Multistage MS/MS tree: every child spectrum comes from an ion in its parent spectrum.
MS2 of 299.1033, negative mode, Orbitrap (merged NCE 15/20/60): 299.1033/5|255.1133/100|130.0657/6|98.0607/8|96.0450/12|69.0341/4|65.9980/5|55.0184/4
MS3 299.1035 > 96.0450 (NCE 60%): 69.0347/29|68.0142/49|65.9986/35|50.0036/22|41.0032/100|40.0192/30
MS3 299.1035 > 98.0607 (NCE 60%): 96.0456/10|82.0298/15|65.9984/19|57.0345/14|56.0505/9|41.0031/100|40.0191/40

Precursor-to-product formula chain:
C16H15N2O4- -(C11H9NO3)-> C5H6NO-
C16H15N2O4- -(C11H7NO3)-> C5H8NO-
{"adduct": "[M-H]-", "formula": "C16H16N2O4", "smiles": "c1cccc2c1CCC2(NC(=O)c1c(C)noc1C)C(=O)O"}
